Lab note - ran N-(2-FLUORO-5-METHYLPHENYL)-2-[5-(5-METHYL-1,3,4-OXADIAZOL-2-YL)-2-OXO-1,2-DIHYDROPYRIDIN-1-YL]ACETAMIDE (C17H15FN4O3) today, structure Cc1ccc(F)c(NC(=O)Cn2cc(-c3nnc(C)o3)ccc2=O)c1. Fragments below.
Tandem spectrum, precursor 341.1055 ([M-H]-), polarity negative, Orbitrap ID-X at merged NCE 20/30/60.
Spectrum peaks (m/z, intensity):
41.9980, 11 CNO-
119.0243, 11 C6H3N2O-
120.0448, 25 C7H6NO-
121.0398, 3 C6H5N2O-
132.0321, 15 C7H4N2O-
133.0277, 3 C6H3N3O-
133.0400, 17 C7H5N2O-
144.0448, 14 C9H6NO-
148.0510, 15 C7H6N3O-
162.0554, 11
176.0458, 8 C8H6N3O2-
190.0614, 100 C9H8N3O2-
321.0986, 6 C17H13N4O3-
341.1046, 54 C17H14FN4O3-
